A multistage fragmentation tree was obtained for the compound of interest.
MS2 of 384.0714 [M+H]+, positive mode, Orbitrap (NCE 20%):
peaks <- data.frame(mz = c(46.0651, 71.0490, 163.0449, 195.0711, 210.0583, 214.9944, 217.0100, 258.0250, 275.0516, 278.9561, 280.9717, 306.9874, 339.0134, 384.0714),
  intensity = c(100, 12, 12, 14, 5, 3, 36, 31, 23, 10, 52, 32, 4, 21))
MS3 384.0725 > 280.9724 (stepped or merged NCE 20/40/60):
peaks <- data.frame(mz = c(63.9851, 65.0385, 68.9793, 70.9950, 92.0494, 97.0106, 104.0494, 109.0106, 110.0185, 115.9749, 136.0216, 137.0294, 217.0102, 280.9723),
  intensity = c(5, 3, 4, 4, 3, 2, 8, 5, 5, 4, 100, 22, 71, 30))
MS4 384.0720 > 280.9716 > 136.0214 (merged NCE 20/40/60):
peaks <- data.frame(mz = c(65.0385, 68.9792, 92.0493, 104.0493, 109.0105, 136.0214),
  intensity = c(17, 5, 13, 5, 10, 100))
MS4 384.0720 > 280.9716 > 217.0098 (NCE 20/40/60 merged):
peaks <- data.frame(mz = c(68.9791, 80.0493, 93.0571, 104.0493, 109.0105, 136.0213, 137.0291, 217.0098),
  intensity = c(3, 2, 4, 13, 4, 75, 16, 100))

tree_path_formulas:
C12H22N3O5S3+ -(C5H13NO)-> C7H9N2O4S3+ -(H3NO4S2)-> C7H6NS+
C12H22N3O5S3+ -(C5H13NO)-> C7H9N2O4S3+ -(O2S)-> C7H9N2O2S2+
Molecular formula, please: C12H21N3O5S3
Into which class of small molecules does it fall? Organoheterocyclic compounds / Thienothiazines
Give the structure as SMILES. CCNC1CN(CCCOC)S(=O)(=O)c2sc(S(N)(=O)=O)cc21
Which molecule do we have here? Brinzolamide
